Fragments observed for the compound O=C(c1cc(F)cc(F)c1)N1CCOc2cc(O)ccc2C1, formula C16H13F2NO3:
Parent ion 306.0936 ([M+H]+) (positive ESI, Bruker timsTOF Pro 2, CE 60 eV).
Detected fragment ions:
# dominant (above 30% of base peak)
113.021 [C6H3F2+] 141.016 [C7H3F2O+]
# intermediate (5-30%)
140.030 [C7H4F2N+]
# minor (below 5%)
91.054 [C7H7+] 131.032
CCS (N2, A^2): 165.6
